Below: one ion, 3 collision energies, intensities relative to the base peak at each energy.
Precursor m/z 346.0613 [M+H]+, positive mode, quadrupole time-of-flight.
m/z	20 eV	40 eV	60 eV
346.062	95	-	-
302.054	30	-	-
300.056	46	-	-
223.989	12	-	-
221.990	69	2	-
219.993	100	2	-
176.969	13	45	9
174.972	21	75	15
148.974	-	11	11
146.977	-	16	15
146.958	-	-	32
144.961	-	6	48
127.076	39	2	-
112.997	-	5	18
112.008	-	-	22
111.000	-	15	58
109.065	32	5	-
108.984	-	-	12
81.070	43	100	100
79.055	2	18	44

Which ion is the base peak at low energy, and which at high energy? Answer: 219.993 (C8H8Cl2NO2+) and 81.070 (C6H9+), respectively.
FRAGMENTS: 300.056 C14H16Cl2NO2+; 219.993 C8H8Cl2NO2+; 174.972 C7H5Cl2O+; 146.977 C6H5Cl2+; 144.961 C6H3Cl2+; 127.076 C7H11O2+; 112.008 C6H5Cl+; 111.000 C6H4Cl+
FORMULA: C15H17Cl2NO4
SMILES: O=C(COc1cc(Cl)ccc1Cl)NC1CCC(C(=O)O)CC1
